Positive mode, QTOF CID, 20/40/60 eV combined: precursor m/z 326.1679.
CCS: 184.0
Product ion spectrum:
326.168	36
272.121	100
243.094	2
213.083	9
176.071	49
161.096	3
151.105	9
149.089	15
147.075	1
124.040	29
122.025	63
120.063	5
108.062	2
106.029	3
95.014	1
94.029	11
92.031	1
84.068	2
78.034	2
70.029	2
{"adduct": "[M+H]+", "formula": "C16H21F2N3O2", "smiles": "O=C(c1ccc(OCC2CC2)nc1)N1CCN(CC(F)F)CC1"}
